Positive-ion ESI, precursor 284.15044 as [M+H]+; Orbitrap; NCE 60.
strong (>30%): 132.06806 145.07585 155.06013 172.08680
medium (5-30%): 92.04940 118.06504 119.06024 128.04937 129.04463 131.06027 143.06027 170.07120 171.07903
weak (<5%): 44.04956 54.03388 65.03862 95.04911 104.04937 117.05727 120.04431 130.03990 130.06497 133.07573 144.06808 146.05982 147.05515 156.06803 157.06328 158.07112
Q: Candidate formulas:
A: C11H22FNO6 (+0.2 ppm), C15H17N5O (-0.5 ppm), C15H25NS2 (+1.1 ppm), C12H23F2NO2S (+5.0 ppm); 9 CHNOPSFCl formulas within 5 ppm
Q: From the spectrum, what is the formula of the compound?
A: C15H17N5O
Q: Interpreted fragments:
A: 172.08680 C10H10N3+, 155.06013 C10H7N2+, 145.07585 C9H9N2+, 143.06027 C9H7N2+, 92.04940 C6H6N+
Q: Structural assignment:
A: CC(C)c1noc(CNc2ccccc2-n2cccn2)n1
